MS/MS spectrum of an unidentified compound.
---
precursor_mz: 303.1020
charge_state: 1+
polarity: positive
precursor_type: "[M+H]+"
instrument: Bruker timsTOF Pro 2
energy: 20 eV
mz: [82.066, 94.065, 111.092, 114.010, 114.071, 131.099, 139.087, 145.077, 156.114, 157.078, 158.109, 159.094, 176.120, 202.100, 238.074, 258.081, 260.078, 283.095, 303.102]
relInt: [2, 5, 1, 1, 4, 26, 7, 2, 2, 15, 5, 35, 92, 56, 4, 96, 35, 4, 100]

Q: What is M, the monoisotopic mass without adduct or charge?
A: 302.0946
Q: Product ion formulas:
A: 258.081 C11H14ClFN3O+; 176.120 C7H15FN3O+; 131.099 C6H12FN2+
Q: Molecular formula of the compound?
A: C12H16ClFN4O2
Q: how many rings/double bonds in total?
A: 6
Q: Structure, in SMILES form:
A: NC(=O)CN1CC(F)CC1CNC(=O)c1cc(Cl)c[nH]1
